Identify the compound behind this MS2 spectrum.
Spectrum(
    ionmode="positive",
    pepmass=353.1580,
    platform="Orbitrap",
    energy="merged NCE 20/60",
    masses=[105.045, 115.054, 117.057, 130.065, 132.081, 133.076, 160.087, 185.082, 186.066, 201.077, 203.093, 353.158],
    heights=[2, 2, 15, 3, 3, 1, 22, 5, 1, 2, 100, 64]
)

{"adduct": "[M+H]+", "formula": "C17H19F3N4O", "smiles": "Cn1nc(-c2cccnc2)cc1C(=O)NC1(C(F)(F)F)CCCCC1"}
